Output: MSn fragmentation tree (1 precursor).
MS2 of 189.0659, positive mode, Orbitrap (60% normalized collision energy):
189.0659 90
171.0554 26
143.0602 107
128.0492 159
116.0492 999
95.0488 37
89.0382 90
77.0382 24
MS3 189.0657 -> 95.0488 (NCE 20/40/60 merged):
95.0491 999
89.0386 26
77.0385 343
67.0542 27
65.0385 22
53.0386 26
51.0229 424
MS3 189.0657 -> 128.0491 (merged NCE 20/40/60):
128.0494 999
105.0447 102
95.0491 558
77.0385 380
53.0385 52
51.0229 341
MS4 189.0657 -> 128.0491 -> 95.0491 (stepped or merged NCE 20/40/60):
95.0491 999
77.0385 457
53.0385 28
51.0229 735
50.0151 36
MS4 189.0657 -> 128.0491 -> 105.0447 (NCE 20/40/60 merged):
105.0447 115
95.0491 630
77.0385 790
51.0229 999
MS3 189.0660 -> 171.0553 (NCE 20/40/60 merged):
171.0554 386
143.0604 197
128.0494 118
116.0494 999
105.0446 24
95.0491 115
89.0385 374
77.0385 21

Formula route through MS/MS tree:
C10H9N2O2+ -(CH3NO2)-> C9H6N+
C10H9N2O2+ -(H2O)-> C10H7N2O+
So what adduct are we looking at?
[M+H]+
Provide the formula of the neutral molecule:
C10H8N2O2
Report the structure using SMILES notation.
O=C(O)c1cnc(-c2ccccc2)[nH]1
So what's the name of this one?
2-phenyl-1H-imidazole-4-carboxylic acid
